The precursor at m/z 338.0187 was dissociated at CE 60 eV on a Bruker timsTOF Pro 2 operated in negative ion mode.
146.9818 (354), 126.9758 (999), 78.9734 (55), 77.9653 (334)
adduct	[M-H]-
candidate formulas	C11H12ClF2N3O3S (+1.1 ppm), C11H10Cl2F3N5 (-1.6 ppm), C10H9F4N5S2 (+7.2 ppm); 109 CHNOPSFCl formulas within 10 ppm
formula	C11H12ClF2N3O3S
fragments	146.9818 C6H2ClF2-, 126.9758 C6HClF-, 77.9653 NO2S-
rdbe	6
smiles	NS(=O)(=O)N1CCN(C(=O)c2cc(F)c(Cl)cc2F)CC1
